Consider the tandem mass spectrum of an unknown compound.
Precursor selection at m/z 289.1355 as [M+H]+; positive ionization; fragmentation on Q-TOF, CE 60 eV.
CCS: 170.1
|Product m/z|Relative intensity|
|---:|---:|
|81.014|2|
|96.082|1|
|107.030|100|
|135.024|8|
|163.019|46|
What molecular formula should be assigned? C16H17FN2O2
Assigned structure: O=C(c1coc2cc(F)ccc12)N1CCN2CCCC2C1
